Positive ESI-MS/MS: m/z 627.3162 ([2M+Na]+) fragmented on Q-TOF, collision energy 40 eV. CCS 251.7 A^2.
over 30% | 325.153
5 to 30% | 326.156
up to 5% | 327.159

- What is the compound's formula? C17H22N2O3
